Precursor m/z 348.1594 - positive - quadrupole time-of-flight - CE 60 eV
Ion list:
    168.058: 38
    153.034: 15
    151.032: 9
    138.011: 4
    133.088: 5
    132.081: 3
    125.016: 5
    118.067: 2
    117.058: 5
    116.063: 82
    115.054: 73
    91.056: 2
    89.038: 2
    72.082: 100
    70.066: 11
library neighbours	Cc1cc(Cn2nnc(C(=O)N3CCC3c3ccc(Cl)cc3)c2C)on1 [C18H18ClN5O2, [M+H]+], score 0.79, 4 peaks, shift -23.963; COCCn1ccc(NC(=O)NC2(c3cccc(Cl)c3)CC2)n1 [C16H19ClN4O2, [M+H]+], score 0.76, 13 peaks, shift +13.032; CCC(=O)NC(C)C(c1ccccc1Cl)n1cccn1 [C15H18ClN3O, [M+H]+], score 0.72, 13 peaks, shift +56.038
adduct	[M+H]+
neutral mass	347.1513
candidate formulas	C14H22F5NO3 (+0.4 ppm), C17H22ClN5O (+2.4 ppm), C11H23F2N3O7 (+4.9 ppm); 58 CHNOPSFCl formulas within 10 ppm
formula	C17H22ClN5O
smiles	CN(C)CCn1ccc(NC(=O)NC2(c3cccc(Cl)c3)CC2)n1
name	3-[1-(3-chlorophenyl)cyclopropyl]-1-{1-[2-(dimethylamino)ethyl]-1H-pyrazol-3-yl}urea
